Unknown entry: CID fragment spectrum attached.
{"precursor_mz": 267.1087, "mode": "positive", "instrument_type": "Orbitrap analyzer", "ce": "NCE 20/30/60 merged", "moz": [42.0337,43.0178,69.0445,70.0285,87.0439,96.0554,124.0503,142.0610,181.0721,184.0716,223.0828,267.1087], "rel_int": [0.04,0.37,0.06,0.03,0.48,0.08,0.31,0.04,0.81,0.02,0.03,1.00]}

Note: [M+H]+ assumed; M = 267.1087 - 1.0073 = 266.1014 Da.
Note: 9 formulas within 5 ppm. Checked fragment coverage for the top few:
C11H14N4O4 -0.3 ppm, 100%
C9H16F2N4OS +0.5 ppm, 42%
C11H22O3S2 +1.5 ppm, 74%
C8H15FN4O5 -4.6 ppm, 50%
C10H18O8 +4.7 ppm, 37%
Best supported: C11H14N4O4, mass error -0.3 ppm, RDBE 7.
The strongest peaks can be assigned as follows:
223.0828 C9H11N4O3+, loss of C2H4O
181.0721 C7H9N4O2+, loss of C4H6O2
87.0439 C4H7O2+, loss of C7H8N4O2
43.0178 C2H3O+, loss of C9H12N4O3
Verdict: Doxofylline, formula C11H14N4O4, SMILES Cn1c(=O)c2c(ncn2CC2OCCO2)n(C)c1=O.
Closely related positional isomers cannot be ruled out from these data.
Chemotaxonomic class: Purines and purine derivatives
